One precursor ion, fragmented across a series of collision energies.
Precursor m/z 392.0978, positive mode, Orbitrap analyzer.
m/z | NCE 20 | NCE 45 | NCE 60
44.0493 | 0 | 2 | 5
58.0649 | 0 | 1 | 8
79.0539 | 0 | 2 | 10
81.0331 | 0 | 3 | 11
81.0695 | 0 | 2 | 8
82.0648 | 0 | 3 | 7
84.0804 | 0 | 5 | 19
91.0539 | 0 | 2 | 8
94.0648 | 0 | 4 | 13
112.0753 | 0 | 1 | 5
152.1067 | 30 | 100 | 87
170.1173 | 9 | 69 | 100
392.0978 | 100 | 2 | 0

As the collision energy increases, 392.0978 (C19H22NO4S2+) gives way to 170.1173 (C9H16NO2+) as the dominant ion.
adduct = [M]+
fragments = 170.1173 C9H16NO2+, 152.1067 C9H14NO+, 94.0648 C6H8N+, 84.0804 C5H10N+, 81.0331 C5H5O+
formula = C19H22NO4S2+
name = Tiotropium
smiles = C[N+]1(C)C2CC(OC(=O)C(O)(c3cccs3)c3cccs3)CC1C1OC12
